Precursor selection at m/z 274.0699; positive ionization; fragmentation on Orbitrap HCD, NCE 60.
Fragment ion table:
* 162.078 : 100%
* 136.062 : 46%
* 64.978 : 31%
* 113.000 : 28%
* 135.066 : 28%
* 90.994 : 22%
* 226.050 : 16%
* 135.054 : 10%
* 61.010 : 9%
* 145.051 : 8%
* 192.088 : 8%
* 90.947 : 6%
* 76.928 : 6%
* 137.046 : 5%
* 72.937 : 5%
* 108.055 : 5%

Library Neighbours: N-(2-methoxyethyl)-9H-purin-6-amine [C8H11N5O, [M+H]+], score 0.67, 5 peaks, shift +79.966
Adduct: [M+H]+
Candidate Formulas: C7H14ClF2N5S (-0.1 ppm), C8H12N5O4P (-0.2 ppm), C7H16NO8P (+4.7 ppm); 14 CHNOPSFCl formulas within 5 ppm
Formula: C8H12N5O4P
Diagnostic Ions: 136.062 = protonated adenine
Class: Purines and purine derivatives
Smiles: Nc1ncnc2c1ncn2CCOCP(=O)(O)O
Name: Adefovir
